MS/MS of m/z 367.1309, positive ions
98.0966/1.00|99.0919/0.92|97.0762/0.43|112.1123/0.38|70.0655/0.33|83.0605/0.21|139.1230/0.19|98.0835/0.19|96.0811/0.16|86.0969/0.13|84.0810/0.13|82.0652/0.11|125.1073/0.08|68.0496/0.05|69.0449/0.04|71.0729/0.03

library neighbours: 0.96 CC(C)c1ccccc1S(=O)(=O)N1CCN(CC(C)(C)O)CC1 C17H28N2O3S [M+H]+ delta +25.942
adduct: [M+H]+
neutral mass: 366.1225
candidate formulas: C18H23O6P (+1.1 ppm), C17H19FN2O6 (+2.5 ppm), C15H21F3N2O3S (+3.1 ppm), C11H24ClFN2O8 (+8.5 ppm); 113 CHNOPSFCl formulas within 10 ppm
formula: C15H21F3N2O3S
fragments: 112.1123 C7H14N+; 99.0919 C5H11N2+; 98.0966 C6H12N+; 97.0762 C5H9N2+; 70.0655 C4H8N+
smiles: CC(C)(O)CN1CCN(S(=O)(=O)c2ccccc2C(F)(F)F)CC1
instrument: Bruker timsTOF Pro 2
collision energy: 60 eV
ccs: 176.2
